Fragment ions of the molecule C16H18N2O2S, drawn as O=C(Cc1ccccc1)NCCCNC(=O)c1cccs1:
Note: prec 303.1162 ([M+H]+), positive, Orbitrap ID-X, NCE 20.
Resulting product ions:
- +++ > 30 %: 168.048 [C8H10NOS+] 185.074 [C8H13N2OS+] 176.107 [C11H14NO+] 303.116 [C16H19N2O2S+] 175.123 [C11H15N2+]
- ++ 5–30 %: 110.990 [C5H3OS+] 167.064 [C8H11N2S+] 219.113 [C12H15N2O2+] 58.065 [C3H8N+]
- + ≤ 5 %: 101.071 [C4H9N2O+] 91.054 [C7H7+] 285.104 [C16H17N2OS+]
